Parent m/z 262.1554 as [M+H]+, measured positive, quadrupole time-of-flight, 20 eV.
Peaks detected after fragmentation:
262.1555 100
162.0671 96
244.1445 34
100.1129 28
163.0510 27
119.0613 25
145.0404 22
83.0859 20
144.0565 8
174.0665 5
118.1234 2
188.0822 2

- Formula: C14H19N3O2
- What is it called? N-(1-hydroxy-4-methylpentan-2-yl)-1H-1,3-benzodiazole-2-carboxamide
- Deduced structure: CC(C)CC(CO)NC(=O)c1nc2ccccc2[nH]1
